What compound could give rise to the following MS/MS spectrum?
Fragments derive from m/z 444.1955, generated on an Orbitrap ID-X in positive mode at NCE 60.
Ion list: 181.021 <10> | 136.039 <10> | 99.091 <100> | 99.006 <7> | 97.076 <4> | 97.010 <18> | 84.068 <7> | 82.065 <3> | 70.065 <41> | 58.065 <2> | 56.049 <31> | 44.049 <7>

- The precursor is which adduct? [M+H]+
- Interpreted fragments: 136.039 C7H6NO2+, 99.091 C5H11N2+, 84.068 C4H8N2+, 70.065 C4H8N+, 56.049 C3H6N+
- Propose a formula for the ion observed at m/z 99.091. C5H11N2+
- Based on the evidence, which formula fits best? C21H23F2N7O2
- Please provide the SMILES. CCOc1ccccc1NC(=O)N1CCN(Cc2nnnn2-c2ccc(F)c(F)c2)CC1
